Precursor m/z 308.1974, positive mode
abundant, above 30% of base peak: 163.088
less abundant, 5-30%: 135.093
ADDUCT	[M+H]+
NEUTRAL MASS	307.1896
FORMULA	C16H25N3O3
SMILES	CCOCC1CN(C(=O)Nc2c(C)cc(C)nc2C)CCO1
INSTRUMENT	Bruker timsTOF Pro 2
COLLISION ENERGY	40 eV
CCS	176.8
